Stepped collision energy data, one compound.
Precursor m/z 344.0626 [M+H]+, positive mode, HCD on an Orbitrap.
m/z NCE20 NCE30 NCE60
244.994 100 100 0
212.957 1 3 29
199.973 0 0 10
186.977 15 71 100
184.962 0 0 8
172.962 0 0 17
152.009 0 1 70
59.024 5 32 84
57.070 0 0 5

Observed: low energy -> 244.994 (C9H7ClFN2OS+) base peak; high energy -> 186.977 (C8H5ClFS+) base peak.
{"formula": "C14H15ClFN3O2S", "smiles": "C(=O)(NCCCC)NNC(=O)c1sc2cc(F)ccc2c1Cl"}
